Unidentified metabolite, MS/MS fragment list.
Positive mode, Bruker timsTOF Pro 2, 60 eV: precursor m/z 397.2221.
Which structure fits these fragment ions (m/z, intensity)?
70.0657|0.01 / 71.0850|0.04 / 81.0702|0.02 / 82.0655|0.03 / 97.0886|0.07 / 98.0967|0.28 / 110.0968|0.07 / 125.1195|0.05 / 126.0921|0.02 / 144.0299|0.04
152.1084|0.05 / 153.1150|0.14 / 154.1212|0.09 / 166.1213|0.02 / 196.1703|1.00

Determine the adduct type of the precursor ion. [M+Na]+. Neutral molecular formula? C20H30N4O3. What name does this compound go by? N2-{[(2R)-1-(2,3-dimethylbutanoyl)piperidin-2-yl]methyl}-N2-methylpyridine-2,6-dicarboxamide. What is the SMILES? CC(C)C(C)C(=O)N1CCCCC1CN(C)C(=O)c1cccc(C(N)=O)n1.
